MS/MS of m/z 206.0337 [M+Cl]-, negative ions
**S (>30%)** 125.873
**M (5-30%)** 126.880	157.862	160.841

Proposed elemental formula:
C6H9N3O3
Instrument:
Orbitrap ID-X
Collision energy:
NCE 60%
